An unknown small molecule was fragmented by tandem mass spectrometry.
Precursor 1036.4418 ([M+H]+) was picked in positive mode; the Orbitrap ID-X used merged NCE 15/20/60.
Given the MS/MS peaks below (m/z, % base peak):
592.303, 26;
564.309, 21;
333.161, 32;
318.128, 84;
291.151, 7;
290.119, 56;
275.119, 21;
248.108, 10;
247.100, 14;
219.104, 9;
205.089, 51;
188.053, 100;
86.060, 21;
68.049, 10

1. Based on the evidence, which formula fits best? C55H66ClN7O9S
2. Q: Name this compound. MZP-54
3. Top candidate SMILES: CC(=O)N1c2ccc(-c3ccc(C(=O)NCCOCCOCCOCC(=O)NC(C(=O)N4CC(O)CC4C(=O)NCc4ccc(-c5scnc5C)cc4)C(C)(C)C)cc3)cc2C(Nc2ccc(Cl)cc2)CC1C
